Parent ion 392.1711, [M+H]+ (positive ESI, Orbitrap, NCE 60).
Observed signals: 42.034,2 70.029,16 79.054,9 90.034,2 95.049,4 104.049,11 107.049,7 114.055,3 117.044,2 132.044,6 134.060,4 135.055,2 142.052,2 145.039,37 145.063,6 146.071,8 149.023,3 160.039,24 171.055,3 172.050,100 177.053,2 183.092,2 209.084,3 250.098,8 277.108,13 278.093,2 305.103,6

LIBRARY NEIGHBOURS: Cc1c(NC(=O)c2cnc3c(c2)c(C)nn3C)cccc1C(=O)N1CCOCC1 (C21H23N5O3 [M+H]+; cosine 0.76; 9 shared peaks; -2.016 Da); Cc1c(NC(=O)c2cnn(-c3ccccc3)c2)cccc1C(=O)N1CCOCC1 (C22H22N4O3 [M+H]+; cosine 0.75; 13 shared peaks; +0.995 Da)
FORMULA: C21H21N5O3
PRECURSOR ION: C21H22N5O3+
FRAGMENTS: 172.050 C9H6N3O+; 160.039 C9H6NO2+; 145.039 C8H5N2O+
SMILES: Cc1c(NC(=O)c2ccc(-n3cnnc3)cc2)cccc1C(=O)N1CCOCC1
